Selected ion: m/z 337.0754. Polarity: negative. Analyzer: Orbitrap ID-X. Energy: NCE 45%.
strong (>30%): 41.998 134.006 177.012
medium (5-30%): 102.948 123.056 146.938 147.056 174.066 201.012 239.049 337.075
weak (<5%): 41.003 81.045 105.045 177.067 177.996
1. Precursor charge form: [M-H]-
2. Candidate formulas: C11H16ClF5N2O2 (+1.9 ppm), C9H15F5N4O2S (-2.7 ppm), C17H14N4O2S (-3.2 ppm), C8H21F2N4O2PS2 (+4.5 ppm), C12H17F2N2O5P (-4.8 ppm); 51 CHNOPSFCl formulas within 5 ppm
3. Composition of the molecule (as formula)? C17H14N4O2S
4. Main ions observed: 177.012 C8H5N2OS-; 174.066 C9H8N3O-; 147.056 C8H7N2O-; 134.006 C7H4NS-; 105.045 C6H5N2-; 81.045 C4H5N2-; 41.998 CNO-; 41.003 C2HO-
5. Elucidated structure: Cn1nccc1-c1ccc(CNC(=O)c2ccc3ncsc3c2)o1
